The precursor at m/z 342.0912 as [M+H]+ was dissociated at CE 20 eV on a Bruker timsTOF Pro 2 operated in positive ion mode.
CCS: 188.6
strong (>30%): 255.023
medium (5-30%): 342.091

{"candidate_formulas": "C11H20ClF4NO2S (0.0 ppm), C17H15N3O3S (+1.5 ppm), C10H12FN9O2S (+6.0 ppm); 86 CHNOPSFCl formulas within 10 ppm", "formula": "C17H15N3O3S", "fragments": "255.023 C13H7N2O2S+", "smiles": "N#Cc1ccc(C(=O)Nc2cccc(C(=O)N3CCOCC3)c2)s1"}
